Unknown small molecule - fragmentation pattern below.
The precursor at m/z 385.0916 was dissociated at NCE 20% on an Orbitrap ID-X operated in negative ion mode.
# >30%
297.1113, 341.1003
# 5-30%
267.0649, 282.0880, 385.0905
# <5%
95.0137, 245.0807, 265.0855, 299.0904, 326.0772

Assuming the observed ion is [M-H]-, M is 385.0916 + 1.0073 = 386.0989 Da.
Formula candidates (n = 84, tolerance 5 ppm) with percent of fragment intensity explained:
C21H19FO4S +0.2 ppm, 100%
C14H19N4O7P -0.7 ppm, 100%
C20H18O8 -3.3 ppm, 100%
Result: C20H18O8 (-3.3 ppm, RDBE 12). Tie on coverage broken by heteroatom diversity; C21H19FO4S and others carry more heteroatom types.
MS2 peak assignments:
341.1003 C19H17O6-, loss of carbon dioxide (CO2)
326.0772 C18H14O6-, loss of C2H3O2
297.1113 C18H17O4-, loss of C2O4
282.0880 C17H14O4-, loss of C3H3O4
267.0649 C16H11O4-, loss of C4H6O4
Candidate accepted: COc1cc(C2=CC(=O)OC2CC(=O)O)c(OC)c(O)c1-c1ccc(O)cc1, C20H18O8.
